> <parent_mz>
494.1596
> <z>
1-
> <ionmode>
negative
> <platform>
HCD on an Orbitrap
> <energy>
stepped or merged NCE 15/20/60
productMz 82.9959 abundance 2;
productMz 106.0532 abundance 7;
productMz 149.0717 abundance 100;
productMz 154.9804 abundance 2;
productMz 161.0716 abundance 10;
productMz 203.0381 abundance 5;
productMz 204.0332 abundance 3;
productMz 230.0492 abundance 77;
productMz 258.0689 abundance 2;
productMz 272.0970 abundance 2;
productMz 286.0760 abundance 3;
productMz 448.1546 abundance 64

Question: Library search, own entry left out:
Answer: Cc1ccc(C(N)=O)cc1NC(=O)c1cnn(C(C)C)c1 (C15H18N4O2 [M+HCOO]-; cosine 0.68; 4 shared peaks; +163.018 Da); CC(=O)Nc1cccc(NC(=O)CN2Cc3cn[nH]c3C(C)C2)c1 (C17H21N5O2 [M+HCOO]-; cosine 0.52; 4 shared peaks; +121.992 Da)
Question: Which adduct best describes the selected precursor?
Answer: [M+HCOO]-
Question: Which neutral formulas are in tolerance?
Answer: C15H25F5N5O3P (-0.3 ppm), C16H28ClN7O4S (+0.4 ppm), C24H24ClN5O2 (-1.0 ppm); 100 CHNOPSFCl formulas within 5 ppm
Question: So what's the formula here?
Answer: C24H24ClN5O2
Question: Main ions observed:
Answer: 448.1546 C24H23ClN5O2-; 230.0492 C12H9ClN3-; 203.0381 C11H8ClN2-; 161.0716 C9H9N2O-; 149.0717 C8H9N2O-; 106.0532 C6H6N2-
Question: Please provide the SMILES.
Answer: CC(=O)Nc1ccc(NC(=O)C2CCCN(c3ccc(-c4ccc(Cl)cc4)nn3)C2)cc1
